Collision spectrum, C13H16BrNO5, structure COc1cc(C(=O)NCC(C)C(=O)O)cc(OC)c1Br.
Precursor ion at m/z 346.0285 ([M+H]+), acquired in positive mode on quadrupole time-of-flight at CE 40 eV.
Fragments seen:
MZ,norm. int.,Annotation
78.046,0.14,
108.058,0.49,C7H8O+
154.950,0.34,C6H4Br+
186.976,0.31,C7H8BrO+
199.947,0.40,C7H5BrO2+
214.971,0.55,C8H8BrO2+
242.965,1.00,C9H8BrO3+
